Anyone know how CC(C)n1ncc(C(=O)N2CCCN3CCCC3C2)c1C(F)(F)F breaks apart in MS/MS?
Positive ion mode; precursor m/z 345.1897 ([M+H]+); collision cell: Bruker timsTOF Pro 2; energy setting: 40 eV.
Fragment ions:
345.190/0.03 <C16H24F3N4O+>
262.117/0.10 <C11H15F3N3O+>
242.113/0.03
220.071/0.04 <C8H9F3N3O+>
214.079/0.03 <C9H10F2N3O+>
205.059/0.44 <C8H8F3N2O+>
172.032/0.02 <C6H4F2N3O+>
163.012/1.00 <C5H2F3N2O+>
139.124/0.02 <C8H15N2+>
